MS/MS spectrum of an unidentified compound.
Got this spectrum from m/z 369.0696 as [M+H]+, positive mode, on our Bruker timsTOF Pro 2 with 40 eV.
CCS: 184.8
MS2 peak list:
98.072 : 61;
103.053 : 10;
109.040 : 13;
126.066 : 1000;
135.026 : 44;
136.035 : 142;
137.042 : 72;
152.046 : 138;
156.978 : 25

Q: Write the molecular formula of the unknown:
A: C14H16N4O4S2
Q: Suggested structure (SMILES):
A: CC1CC(NC(=O)Nc2nccn(C)c2=O)c2ccsc2S1(=O)=O
